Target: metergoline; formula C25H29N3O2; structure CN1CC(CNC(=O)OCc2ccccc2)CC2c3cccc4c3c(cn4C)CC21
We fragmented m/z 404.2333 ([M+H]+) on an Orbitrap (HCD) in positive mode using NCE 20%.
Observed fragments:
mass | 91.054 | 312.171 | 313.178 | 360.243 | 404.233
int | 12 | 7 | 3 | 3 | 100
annotation | C7H7+ | C18H22N3O2+ | C18H23N3O2+ | C24H30N3+ | C25H30N3O2+
